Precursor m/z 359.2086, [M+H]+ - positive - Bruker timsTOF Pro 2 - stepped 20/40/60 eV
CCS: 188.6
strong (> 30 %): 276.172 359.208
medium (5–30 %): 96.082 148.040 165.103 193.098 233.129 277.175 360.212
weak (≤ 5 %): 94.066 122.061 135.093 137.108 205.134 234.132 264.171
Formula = C19H26N4O3
Smiles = Cc1cnc(CN2CCC(c3ncc(C(=O)N4CCCCC4)o3)CC2)o1
Name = 1-[(5-methyl-1,3-oxazol-2-yl)methyl]-4-[5-(piperidine-1-carbonyl)-1,3-oxazol-2-yl]piperidine
